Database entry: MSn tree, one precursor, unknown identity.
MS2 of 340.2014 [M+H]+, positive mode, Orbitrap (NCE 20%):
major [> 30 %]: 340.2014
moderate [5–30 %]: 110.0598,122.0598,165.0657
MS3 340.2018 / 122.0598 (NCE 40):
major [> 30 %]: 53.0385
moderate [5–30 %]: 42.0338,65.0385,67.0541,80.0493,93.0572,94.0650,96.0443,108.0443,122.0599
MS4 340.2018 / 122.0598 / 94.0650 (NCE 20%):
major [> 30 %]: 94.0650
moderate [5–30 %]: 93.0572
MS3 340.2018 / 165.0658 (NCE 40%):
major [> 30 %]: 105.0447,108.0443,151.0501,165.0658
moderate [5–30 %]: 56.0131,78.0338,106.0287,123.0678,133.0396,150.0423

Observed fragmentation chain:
C20H26N3O2+, minus C13H18N2O gives C7H8NO+, minus CO gives C6H8N+
C20H26N3O2+, minus C12H17N gives C8H9N2O2+
Molecular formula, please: C20H25N3O2
Top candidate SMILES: COc1ccc(CNC(=O)NC2CCC(c3ccccc3)CC2)cn1
